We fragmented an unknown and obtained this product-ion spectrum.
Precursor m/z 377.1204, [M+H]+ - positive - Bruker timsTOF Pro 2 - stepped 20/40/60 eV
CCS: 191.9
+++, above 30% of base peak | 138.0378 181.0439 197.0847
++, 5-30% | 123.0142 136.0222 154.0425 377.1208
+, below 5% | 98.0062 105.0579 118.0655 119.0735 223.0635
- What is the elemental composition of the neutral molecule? C18H21ClN4OS
- Substance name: 4-(2-chlorophenyl)-N-[cyclopropyl(1,3-thiazol-2-yl)methyl]piperazine-1-carboxamide
- Elucidated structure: O=C(NC(c1nccs1)C1CC1)N1CCN(c2ccccc2Cl)CC1
